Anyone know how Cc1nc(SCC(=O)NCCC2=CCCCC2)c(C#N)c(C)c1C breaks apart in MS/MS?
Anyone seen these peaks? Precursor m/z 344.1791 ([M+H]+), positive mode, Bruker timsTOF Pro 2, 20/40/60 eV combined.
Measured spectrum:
118.0653,0.13 C8H8N+|145.0763,0.21 C9H9N2+|191.0643,1.00 C10H11N2S+|193.0619,0.06|219.0594,0.88 C11H11N2OS+|344.1798,0.14 C19H26N3OS+
Collision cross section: 190.7
